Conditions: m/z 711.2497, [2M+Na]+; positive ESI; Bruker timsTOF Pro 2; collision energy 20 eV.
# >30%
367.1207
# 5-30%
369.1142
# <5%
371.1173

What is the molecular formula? C17H20N4O2S
